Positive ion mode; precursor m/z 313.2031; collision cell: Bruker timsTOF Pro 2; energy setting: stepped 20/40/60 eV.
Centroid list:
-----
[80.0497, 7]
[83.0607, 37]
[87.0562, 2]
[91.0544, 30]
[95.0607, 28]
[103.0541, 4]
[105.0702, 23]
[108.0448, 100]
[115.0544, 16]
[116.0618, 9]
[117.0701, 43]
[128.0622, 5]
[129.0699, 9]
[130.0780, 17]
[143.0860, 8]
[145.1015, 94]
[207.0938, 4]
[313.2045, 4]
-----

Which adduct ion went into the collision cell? [M+H]+
What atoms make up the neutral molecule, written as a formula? C18H24N4O
What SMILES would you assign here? CN(Cc1cnn(C)c1)C(=O)NC1CCCCc2ccccc21
